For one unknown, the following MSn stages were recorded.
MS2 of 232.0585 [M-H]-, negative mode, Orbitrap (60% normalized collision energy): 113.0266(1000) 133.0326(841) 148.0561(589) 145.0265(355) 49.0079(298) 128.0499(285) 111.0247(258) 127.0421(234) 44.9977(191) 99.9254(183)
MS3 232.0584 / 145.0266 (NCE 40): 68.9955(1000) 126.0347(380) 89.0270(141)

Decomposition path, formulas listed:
C10H9F3NO2-, minus C3H5NO2 gives C7H4F3-
{"formula": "C10H10F3NO2", "smiles": "CNC(C(=O)O)c1ccc(C(F)(F)F)cc1"}
